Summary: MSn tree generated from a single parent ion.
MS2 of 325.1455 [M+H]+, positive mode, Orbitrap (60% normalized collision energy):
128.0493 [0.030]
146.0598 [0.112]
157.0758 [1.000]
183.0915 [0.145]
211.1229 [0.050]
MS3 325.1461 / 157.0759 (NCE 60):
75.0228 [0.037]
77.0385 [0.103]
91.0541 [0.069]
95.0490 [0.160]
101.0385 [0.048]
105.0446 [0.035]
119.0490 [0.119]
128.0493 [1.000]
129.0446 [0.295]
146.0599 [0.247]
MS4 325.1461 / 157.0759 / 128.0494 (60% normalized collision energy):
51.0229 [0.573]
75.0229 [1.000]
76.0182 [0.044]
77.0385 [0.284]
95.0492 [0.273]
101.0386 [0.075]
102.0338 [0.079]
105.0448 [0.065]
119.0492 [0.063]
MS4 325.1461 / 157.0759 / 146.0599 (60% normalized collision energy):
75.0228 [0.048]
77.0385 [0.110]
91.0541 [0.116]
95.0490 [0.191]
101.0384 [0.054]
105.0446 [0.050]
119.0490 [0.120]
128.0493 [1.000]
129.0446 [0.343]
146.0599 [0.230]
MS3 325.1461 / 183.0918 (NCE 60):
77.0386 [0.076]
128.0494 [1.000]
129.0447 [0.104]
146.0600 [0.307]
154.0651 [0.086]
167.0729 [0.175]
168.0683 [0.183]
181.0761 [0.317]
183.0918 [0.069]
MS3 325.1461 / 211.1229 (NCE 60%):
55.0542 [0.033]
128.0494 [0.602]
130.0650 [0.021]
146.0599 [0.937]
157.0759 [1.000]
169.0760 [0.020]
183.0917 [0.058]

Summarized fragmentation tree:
C18H18FN4O+, minus C8H9FN2O gives C10H9N2+, minus CH3N gives C9H6N+
C18H18FN4O+, minus C6H7FN2O gives C12H11N2+
C18H18FN4O+, minus C4H3FN2O gives C14H15N2+
{"formula": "C18H17FN4O", "smiles": "O(c1ncc(F)cn1)C1CCN(c2ccc3ccccc3n2)CC1"}
